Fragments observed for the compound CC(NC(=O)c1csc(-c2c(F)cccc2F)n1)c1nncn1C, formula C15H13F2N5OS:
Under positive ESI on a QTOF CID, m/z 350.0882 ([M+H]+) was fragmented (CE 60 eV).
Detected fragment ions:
  84.056:34 [C3H6N3+]
  84.975:14
  110.072:29 [C5H8N3+]
  152.031:80
  164.031:13
  196.003:87 [C9H4F2NS+]
  223.998:100 [C10H4F2NOS+]
CCS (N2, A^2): 181.9
